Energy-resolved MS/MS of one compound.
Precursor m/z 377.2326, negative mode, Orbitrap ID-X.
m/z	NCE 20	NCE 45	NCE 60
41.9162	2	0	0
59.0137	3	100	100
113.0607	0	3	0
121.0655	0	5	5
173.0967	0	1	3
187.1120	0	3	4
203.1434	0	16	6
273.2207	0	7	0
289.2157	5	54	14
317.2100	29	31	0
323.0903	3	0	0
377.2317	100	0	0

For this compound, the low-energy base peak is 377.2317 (C22H33O5-) and the high-energy base peak is 59.0137 (C2H3O2-).
Adduct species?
[M-H]-
Q: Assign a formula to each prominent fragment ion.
317.2100 C20H29O3-, 289.2157 C19H29O2-, 203.1434 C14H19O-, 59.0137 C2H3O2-
What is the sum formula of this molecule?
C22H34O5
What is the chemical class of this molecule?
Lipids and lipid-like molecules > Prenol lipids > Diterpenoids
Any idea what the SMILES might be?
C1(=O)C=C(COC(C)=O)C2(C)CCC(C)C(C)(CCC(C)CC(=O)O)C2C1
